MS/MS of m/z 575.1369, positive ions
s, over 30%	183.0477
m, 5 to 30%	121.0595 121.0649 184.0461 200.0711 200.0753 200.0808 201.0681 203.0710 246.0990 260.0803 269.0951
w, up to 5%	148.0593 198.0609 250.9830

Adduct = [2M+H]+
Neutral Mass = 287.0650
Formula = C12H17NO3S2
Fragments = 200.0753 C9H14NO2S+; 183.0477 C9H11O2S+
Smiles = CSCC(=O)NCCc1ccc(S(C)(=O)=O)cc1
Instrument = Bruker timsTOF Pro 2
Collision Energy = 60 eV
Ccs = 219.5
